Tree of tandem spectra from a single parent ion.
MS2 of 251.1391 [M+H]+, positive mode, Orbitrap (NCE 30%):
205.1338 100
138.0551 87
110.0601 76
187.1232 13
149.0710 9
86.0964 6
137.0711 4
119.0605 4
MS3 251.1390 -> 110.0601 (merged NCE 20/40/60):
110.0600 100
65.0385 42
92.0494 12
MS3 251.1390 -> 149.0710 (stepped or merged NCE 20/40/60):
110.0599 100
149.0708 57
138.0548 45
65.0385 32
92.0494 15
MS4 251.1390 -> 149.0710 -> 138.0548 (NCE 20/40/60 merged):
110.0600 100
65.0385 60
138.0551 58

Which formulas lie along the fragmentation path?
C13H19N2O3+ -(C7H11NO2)-> C6H8NO+
C13H19N2O3+ -(C5H10O2)-> C8H9N2O+
{"formula": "C13H18N2O3", "smiles": "Cc1cccnc1C(=O)NC(CC(C)C)C(=O)O"}
